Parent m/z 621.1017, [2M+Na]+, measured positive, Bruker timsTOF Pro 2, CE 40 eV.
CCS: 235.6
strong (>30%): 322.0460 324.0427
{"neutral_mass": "299.0561", "formula": "C13H14ClNO5", "precursor_ion": "C26H28Cl2N2NaO10+"}
